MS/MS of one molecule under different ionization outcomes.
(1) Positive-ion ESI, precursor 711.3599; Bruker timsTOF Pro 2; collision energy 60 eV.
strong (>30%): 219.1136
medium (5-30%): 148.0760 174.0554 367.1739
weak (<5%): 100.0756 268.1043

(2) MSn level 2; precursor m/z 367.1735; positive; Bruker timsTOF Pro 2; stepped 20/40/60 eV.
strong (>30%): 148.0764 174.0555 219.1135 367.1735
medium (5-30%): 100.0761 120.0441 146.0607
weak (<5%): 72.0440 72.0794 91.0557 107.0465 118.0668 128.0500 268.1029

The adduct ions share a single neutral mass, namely 344.1853 from 711.3599 as [2M+Na]+, 344.1843 from 367.1735 as [M+Na]+.
1. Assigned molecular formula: C18H24N4O3
2. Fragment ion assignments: from the [2M+Na]+ precursor, 367.1739 C18H24N4NaO3+, 219.1136 C12H15N2O2+, 174.0554 C10H8NO2+, 148.0760 C9H10NO+
3. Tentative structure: O1c2ccccc2N(Cc2noc(C(C)(C)C)n2)CC1C(=O)N(C)C
